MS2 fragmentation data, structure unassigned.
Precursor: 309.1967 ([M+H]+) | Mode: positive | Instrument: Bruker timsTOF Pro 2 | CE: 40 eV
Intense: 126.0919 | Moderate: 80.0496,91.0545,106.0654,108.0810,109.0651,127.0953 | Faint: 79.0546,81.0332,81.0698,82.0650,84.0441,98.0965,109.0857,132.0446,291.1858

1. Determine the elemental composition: C20H24N2O
2. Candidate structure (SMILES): O=C(CCC1CCCN1)Nc1ccccc1Cc1ccccc1
